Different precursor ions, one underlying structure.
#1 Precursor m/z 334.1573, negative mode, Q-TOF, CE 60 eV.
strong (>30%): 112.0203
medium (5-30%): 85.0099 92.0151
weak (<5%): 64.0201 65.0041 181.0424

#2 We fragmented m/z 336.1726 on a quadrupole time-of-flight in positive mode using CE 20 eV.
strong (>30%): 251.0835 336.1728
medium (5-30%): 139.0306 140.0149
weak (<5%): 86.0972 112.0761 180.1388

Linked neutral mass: 335.1646 from 334.1573 as [M-H]-, 335.1653 from 336.1726 as [M+H]+
Q: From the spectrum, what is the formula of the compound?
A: C17H22FN3O3
Q: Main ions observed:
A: from the [M-H]- precursor, 112.0203 C5H3FNO-
Q: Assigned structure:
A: O=C(NC1CCC(C(=O)N2CCCCC2)C1)c1cc(F)cnc1O
Q: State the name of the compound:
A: 5-fluoro-2-hydroxy-N-[(1S,3R)-3-(piperidine-1-carbonyl)cyclopentyl]pyridine-3-carboxamide
